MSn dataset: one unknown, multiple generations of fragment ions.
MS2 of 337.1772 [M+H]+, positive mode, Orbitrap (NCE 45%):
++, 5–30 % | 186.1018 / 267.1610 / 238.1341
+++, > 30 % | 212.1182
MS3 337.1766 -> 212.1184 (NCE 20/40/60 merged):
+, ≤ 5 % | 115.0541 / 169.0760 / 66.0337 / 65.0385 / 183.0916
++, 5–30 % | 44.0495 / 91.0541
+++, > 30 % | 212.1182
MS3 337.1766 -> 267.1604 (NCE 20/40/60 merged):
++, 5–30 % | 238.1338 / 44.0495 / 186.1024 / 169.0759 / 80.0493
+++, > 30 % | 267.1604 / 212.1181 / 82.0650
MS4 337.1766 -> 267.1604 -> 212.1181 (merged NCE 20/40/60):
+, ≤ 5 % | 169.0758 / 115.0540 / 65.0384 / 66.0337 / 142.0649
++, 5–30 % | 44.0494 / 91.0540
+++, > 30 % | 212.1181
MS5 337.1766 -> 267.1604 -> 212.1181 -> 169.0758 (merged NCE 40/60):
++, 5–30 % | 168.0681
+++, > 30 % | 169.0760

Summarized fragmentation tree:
C18H21N6O+ -(C5H7N3O)-> C13H14N3+
C18H21N6O+ -(C2H2N2O)-> C16H19N4+ -(C3H5N)-> C13H14N3+ -(C2H5N)-> C11H9N2+
Q: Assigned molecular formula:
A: C18H20N6O
Q: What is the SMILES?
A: Cc1ccccc1-c1ccc(N2CCN(Cc3nnco3)CC2)nn1
